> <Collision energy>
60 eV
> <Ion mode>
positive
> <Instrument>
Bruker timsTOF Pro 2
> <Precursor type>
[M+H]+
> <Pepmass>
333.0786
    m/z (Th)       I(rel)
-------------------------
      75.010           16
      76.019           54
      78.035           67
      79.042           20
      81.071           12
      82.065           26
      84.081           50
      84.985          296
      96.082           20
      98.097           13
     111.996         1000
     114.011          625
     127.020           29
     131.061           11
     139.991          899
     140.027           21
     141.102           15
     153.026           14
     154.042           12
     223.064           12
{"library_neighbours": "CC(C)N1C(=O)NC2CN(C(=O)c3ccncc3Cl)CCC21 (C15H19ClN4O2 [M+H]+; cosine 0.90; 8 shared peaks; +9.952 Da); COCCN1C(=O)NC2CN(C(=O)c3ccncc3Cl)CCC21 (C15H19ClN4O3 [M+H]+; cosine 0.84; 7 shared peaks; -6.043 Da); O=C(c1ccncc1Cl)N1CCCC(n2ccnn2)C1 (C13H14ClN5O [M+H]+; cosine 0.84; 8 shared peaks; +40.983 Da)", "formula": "C12H17ClN4O3S", "fragments": "84.081 C5H10N+, 78.035 C5H4N+, 76.019 C5H2N+", "groups": "amide, sulfonamide, pyridine, piperidine, aryl chloride", "smiles": "O=S(N)(=O)NCC1CCCN(C(=O)c2ccncc2Cl)C1"}
